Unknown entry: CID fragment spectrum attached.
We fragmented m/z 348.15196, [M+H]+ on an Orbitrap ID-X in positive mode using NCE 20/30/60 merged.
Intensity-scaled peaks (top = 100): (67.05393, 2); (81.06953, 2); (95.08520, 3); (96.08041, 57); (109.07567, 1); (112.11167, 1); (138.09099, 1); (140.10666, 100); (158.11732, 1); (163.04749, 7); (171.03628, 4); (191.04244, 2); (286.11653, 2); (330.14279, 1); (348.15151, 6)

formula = C15H20F3N3O3
smiles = Cn1nc(C(F)(F)F)cc1CC(=O)N1CCCC(CCC(=O)O)C1
